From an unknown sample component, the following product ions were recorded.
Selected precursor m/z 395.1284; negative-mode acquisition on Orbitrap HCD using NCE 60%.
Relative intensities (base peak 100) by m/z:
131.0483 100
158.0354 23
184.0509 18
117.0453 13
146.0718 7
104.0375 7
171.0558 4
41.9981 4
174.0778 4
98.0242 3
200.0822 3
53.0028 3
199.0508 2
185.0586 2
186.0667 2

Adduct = [M-H]-
Neutral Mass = 396.1368
Precursor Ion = C19H19N6O2S-
Fragments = 174.0778 C8H8N5-, 171.0558 C10H7N2O-, 117.0453 C7H5N2-, 104.0375 C6H4N2-, 41.9981 CNO-
Diagnostic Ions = 41.9981 = cyanate
Formula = C19H20N6O2S
Rdbe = 13
Groups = amide; benzene ring; thiophene
Smiles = Cn1nnnc1-c1cccc(NC(=O)CCC(=O)N2CCc3sccc3C2)c1
